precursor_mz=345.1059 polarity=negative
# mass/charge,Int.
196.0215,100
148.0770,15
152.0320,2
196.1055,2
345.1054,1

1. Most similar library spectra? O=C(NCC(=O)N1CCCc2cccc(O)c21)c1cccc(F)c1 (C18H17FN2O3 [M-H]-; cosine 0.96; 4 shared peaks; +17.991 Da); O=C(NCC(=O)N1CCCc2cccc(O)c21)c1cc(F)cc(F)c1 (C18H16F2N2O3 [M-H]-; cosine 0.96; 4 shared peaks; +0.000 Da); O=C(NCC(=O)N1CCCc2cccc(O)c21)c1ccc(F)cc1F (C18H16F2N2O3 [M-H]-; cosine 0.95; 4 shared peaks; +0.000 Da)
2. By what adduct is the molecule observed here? [M-H]-
3. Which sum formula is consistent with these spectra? C18H16F2N2O3
4. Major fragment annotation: 196.0215 C9H4F2NO2-; 148.0770 C9H10NO-
5. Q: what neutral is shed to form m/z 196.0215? C9H11NO
6. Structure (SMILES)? O=C(NCC(=O)N1CCCc2cccc(O)c21)c1ccc(F)c(F)c1
7. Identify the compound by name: 3,4-difluoro-N-[2-(8-hydroxy-1,2,3,4-tetrahydroquinolin-1-yl)-2-oxoethyl]benzamide
8. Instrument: Bruker timsTOF Pro 2
9. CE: 20 eV
10. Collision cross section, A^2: 178.3
